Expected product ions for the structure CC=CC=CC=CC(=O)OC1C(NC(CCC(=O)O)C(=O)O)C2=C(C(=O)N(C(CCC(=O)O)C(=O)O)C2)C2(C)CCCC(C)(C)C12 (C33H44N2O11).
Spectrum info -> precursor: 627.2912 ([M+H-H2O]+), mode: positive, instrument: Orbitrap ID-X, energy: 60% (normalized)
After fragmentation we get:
strong (>30%): 268.1700 213.1279 [C15H17O+] 185.1328 [C14H17+] 93.0699 [C7H9+] 187.1484 [C14H19+]
medium (5-30%): 91.0542 [C7H7+] 143.0857 [C11H11+] 157.1013 [C12H13+] 171.0808 [C12H11O+] 121.0648 [C8H9O+] 212.1075 314.1757 [C19H24NO3+] 145.1014 [C11H13+] 230.1542 [C15H20NO+] 95.0491 [C6H7O+] 103.0542 [C8H7+]
